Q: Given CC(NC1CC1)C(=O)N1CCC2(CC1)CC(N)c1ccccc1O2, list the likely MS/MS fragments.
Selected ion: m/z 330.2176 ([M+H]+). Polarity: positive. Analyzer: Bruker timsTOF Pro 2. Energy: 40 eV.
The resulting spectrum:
84.081 100 "C5H10N+", 107.049 35 "C7H7O+", 185.099 32, 157.066 22 "C11H9O+", 129.070 14 "C10H9+", 119.051 13 "C8H7O+", 144.056 11, 167.086 10 "C13H11+", 79.051 9, 173.093 8, 144.059 7 "C10H8O+", 202.121 7, 170.071 7, 152.064 6 "C12H8+", 182.068 6, 95.062 6 "C5H7N2+", 185.086 6 "C12H11NO+"
